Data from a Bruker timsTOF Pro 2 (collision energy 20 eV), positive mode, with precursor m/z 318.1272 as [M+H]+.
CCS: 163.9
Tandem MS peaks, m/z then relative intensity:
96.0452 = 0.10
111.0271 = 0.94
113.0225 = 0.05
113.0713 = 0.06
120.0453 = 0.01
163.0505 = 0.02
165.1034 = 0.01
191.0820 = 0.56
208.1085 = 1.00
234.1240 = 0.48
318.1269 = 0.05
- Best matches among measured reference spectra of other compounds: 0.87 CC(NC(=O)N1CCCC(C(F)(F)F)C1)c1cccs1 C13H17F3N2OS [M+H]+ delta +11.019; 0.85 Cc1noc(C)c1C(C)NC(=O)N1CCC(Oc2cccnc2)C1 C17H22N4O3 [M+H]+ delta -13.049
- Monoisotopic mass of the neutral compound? 317.1198
- Proposed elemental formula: C16H19N3O2S
- Determine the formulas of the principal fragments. 234.1240 C12H16N3O2+, 208.1085 C10H14N3O2+, 191.0820 C10H11N2O2+, 113.0713 C5H9N2O+, 111.0271 C6H7S+, 96.0452 C5H6NO+
- Inferred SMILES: CC(NC(=O)N1CCC(Oc2cccnc2)C1)c1cccs1
- Which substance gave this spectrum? 3-(pyridin-3-yloxy)-N-[1-(thiophen-2-yl)ethyl]pyrrolidine-1-carboxamide
